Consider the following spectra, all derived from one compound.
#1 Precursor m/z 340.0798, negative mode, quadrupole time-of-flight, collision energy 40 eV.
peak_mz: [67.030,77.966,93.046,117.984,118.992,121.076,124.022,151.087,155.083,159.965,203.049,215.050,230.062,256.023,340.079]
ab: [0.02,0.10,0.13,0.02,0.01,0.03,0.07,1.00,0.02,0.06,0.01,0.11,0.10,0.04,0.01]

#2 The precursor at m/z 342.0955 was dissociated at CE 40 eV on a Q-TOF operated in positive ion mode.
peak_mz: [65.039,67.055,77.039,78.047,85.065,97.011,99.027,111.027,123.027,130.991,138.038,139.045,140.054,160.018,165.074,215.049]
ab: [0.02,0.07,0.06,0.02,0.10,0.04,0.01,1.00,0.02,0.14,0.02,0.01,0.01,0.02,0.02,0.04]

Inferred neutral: 341.0871 from 340.0798 as [M-H]-, 341.0882 from 342.0955 as [M+H]+
1. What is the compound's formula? C14H19N3O3S2
2. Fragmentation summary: from the [M+H]+ precursor, 215.049 C8H11N2O3S+, 130.991 C3H3N2O2S+, 111.027 C6H7S+, 85.065 C5H9O+, 67.055 C5H7+
3. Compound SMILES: O=S(=O)(NCCc1ccsc1)c1cnn(C2CCOCC2)c1
